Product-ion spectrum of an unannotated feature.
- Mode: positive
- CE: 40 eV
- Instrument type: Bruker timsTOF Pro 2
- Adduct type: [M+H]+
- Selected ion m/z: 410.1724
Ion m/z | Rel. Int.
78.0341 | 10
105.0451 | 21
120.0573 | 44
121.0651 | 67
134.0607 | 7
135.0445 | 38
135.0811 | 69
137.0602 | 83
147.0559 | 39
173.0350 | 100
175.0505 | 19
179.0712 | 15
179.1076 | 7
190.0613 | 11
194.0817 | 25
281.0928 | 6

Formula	C22H23N3O5
Smiles	COc1ccc(C(CC(=O)OC(C)C)NC(=O)c2cnc3ccccn3c2=O)cc1
